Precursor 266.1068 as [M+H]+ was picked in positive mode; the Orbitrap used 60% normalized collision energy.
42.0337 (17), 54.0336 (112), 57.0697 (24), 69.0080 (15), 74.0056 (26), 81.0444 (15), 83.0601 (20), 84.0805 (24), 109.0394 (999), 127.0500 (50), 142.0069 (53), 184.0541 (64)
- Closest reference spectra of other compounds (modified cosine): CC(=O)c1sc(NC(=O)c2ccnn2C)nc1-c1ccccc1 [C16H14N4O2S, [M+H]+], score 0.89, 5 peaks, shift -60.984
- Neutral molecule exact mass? 265.0997
- Empirical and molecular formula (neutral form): C11H15N5OS
- Assign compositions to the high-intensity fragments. 184.0541 C7H10N3OS+, 142.0069 C4H4N3OS+, 109.0394 C5H5N2O+
- Rings/DBs: 7
- SMILES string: CC(C)Cc1nnc(NC(=O)c2ccnn2C)s1
